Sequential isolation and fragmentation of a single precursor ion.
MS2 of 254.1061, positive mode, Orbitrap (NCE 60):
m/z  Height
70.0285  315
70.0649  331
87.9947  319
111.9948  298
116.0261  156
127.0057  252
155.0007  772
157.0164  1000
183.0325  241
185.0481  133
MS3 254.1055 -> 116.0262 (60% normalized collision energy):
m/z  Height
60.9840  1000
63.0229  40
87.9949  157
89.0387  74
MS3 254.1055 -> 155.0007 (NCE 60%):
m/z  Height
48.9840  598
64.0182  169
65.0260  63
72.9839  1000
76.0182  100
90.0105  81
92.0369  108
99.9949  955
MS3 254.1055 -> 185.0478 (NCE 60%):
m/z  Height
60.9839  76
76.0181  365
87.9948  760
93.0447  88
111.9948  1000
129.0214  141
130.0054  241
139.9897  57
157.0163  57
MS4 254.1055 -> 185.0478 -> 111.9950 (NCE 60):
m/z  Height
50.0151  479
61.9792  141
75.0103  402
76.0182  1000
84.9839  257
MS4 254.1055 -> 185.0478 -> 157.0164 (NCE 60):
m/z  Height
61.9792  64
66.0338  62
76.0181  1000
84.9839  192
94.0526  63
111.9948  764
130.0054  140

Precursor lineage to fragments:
C12H17ClN3O+ -(C6H13N)-> C6H4ClN2O+
C12H17ClN3O+ -(C4H7N)-> C8H10ClN2O+ -(C3H7NO)-> C5H3ClN+
C12H17ClN3O+ -(C4H7N)-> C8H10ClN2O+ -(C2H4)-> C6H6ClN2O+
Q: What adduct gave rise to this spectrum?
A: [M+H]+
Q: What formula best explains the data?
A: C12H16ClN3O
Q: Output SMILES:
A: CCNc1ncc(C(=O)N2CCCC2)cc1Cl
